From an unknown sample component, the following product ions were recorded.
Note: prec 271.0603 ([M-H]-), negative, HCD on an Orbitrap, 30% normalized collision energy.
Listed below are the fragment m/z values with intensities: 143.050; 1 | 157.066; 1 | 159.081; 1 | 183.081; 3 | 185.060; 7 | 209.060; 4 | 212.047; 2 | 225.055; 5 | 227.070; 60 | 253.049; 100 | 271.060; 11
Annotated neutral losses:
H2O (water) to 253.049, CO2 (carbon dioxide) to 227.070, CH2O2 (formic acid (or H2O + CO)) to 225.055
Suggest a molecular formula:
C15H12O5
Structure, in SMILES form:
O=C1OC(c2ccc(O)cc2)Cc2cc(O)cc(O)c21
Known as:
(3R)-6,8-dihydroxy-3-(4-hydroxyphenyl)-3,4-dihydroisochromen-1-one
